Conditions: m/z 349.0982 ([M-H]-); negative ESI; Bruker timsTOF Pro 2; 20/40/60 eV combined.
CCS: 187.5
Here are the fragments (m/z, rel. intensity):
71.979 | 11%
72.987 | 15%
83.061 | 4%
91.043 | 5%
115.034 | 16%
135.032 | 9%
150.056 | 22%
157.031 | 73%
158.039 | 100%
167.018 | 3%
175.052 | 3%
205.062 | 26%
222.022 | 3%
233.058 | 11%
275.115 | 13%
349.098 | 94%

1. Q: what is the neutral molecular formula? C15H18N4O4S
2. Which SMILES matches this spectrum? CCCn1c(O)nnc1SCC(=O)Nc1ccc(C(=O)OC)cc1
